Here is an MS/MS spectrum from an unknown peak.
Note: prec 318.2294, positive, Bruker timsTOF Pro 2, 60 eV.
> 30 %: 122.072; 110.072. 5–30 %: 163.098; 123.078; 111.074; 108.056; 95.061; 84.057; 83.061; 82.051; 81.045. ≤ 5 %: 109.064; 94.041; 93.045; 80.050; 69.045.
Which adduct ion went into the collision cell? [M+H]+
Which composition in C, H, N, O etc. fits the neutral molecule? C17H27N5O
Translate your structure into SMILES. CCN(C(=O)C(C)Nc1ccn(CCC#N)n1)C1CCCCC1
